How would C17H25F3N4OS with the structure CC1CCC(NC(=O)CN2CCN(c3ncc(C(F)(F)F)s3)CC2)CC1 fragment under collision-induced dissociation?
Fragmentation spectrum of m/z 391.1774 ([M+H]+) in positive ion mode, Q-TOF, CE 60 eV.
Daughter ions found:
Peak | Product m/z | Intensity | Annotation
:--- | :--- | :--- | :---
1 | 195.020 | 100 | C6H6F3N2S+
2 | 221.036 | 70 | C8H8F3N2S+
3 | 168.009 | 28 | 
4 | 82.066 | 22 | C5H8N+
5 | 178.989 | 14 | C5H2F3N2S+
6 | 126.983 | 11 | 
7 | 80.050 | 9 | 
8 | 193.005 | 8 | C6H4F3N2S+
9 | 207.020 | 8 | C7H6F3N2S+
10 | 235.040 | 7 | 
11 | 181.007 | 7 | 
12 | 169.007 | 6 | 
